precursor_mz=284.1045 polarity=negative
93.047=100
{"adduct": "[M-H]-", "formula": "C15H15N3O3", "name": "3-[(2,3-dihydro-1,4-benzodioxin-6-yl)methyl]-1-(pyridin-4-yl)urea", "smiles": "O=C(NCc1ccc2c(c1)OCCO2)Nc1ccncc1", "instrument": "Bruker timsTOF Pro 2", "collision_energy": "60 eV", "ccs": "174.9"}
